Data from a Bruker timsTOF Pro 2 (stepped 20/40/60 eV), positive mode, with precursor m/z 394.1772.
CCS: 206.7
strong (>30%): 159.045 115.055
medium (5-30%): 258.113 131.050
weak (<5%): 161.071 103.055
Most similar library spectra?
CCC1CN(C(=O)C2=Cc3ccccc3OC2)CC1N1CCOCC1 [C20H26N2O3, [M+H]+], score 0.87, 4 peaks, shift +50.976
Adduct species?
[M+H]+
Candidate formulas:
C12H24FN9O3S (-1.9 ppm), C22H23N3O4 (+2.7 ppm), C19H27ClF3NO2 (+4.3 ppm); 95 CHNOPSFCl formulas within 10 ppm
State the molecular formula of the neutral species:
C22H23N3O4
Precursor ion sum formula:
C22H24N3O4+
Proposed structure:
CCN(CCC(=O)Nc1ccc(C(N)=O)cc1)C(=O)C1=Cc2ccccc2OC1
